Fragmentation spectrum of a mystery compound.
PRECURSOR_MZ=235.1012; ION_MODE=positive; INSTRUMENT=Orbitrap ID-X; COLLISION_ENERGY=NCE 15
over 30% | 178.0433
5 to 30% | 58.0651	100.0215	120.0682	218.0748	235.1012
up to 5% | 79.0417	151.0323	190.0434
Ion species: [M+H]+. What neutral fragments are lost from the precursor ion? H3N (ammonia) to 218.0748. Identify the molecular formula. C11H14N4S. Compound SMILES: C(C)(=NNC(=S)N1CCC1)c1ccccn1.
